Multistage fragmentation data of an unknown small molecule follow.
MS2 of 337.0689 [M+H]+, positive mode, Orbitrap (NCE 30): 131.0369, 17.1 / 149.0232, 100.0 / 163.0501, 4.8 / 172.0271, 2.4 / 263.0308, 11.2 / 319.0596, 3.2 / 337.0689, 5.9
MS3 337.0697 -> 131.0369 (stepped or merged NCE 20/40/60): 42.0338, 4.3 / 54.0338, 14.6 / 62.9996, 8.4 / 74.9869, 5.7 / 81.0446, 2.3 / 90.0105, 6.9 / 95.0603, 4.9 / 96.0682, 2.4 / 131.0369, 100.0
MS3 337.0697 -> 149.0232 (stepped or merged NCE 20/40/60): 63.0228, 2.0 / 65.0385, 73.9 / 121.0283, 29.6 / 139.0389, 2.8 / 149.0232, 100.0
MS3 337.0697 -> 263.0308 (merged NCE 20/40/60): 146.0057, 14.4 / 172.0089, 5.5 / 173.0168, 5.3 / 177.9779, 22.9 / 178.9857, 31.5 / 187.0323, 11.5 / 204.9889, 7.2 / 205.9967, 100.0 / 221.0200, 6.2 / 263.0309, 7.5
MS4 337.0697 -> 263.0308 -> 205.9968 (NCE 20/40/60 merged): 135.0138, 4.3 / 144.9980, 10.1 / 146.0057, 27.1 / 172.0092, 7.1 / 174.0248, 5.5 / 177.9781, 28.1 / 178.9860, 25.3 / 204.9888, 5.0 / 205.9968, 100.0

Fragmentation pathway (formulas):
C14H14ClN4O4+ -(C9H6N2O4)-> C5H8ClN2+
C14H14ClN4O4+ -(C6H9ClN4O)-> C8H5O3+
Deduce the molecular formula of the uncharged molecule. C14H13ClN4O4. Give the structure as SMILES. Cc1nn(C)c(C(=O)NNC(=O)c2ccc3c(c2)OCO3)c1Cl.
